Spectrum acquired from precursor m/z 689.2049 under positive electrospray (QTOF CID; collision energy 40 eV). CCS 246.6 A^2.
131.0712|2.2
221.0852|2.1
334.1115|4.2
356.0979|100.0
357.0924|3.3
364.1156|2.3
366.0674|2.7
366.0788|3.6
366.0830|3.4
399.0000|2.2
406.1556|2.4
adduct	[2M+Na]+
neutral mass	333.1089
formula	C17H14F3N3O
